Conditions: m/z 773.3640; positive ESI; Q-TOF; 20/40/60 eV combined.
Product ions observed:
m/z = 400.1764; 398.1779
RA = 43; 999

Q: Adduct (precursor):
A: [2M+Na]+
Q: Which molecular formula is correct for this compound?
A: C21H29NO3S
